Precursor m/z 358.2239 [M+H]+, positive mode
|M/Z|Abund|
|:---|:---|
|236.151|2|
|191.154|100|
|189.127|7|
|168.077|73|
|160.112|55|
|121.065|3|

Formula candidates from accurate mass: C11H29ClFN9O (-0.4 ppm), C19H27N5O2 (+0.4 ppm), C14H30F3N5S (-2.2 ppm), C16H33F2NO3S (+4.8 ppm); 16 CHNOPSFCl formulas within 5 ppm
What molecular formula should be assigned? C19H27N5O2
Suggested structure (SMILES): COCCn1ccc(NC(=O)N(C)C2CCCN(c3ccccc3)C2)n1
Which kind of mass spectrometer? Orbitrap ID-X
CE: NCE 20
